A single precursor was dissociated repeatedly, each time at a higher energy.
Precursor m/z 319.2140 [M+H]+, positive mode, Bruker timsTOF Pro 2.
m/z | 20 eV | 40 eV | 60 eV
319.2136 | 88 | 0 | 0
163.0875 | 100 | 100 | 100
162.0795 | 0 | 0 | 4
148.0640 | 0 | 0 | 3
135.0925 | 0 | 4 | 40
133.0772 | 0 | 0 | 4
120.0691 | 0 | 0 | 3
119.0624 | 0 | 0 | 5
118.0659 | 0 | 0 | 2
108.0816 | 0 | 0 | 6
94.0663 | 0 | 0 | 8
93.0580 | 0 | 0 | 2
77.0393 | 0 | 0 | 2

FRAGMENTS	163.0875 C9H11N2O+; 135.0925 C8H11N2+
FORMULA	C17H26N4O2
SMILES	Cc1cc(C)c(NC(=O)N2CCNC(=O)C2CC(C)C)c(C)n1
